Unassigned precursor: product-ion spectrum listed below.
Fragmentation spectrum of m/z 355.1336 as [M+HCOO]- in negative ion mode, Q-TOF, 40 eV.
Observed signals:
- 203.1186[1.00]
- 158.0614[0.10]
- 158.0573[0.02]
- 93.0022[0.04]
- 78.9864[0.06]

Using [M+HCOO]-, the arithmetic 355.1336 - 44.9982 gives 310.1354 Da for M.
Mass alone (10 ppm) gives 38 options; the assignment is C15H22N2O3S, error +0.9 ppm, RDBE 6.
Proposed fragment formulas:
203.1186 C12H15N2O-, loss of C4H8O4S
158.0614 C10H8NO-, loss of C6H15NO4S
93.0022 C2H5O2S-, loss of C14H18N2O3
78.9864 CH3O2S-, loss of C15H20N2O3
Give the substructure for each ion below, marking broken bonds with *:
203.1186 *NC(=O)NC(c1ccccc1)C1CCC1
93.0022 *CS(C)(=O)=O
78.9864 *S(C)(=O)=O
Matched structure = 1-[cyclobutyl(phenyl)methyl]-3-(2-methanesulfonylethyl)urea, C15H22N2O3S, CS(=O)(=O)CCNC(=O)NC(c1ccccc1)C1CCC1
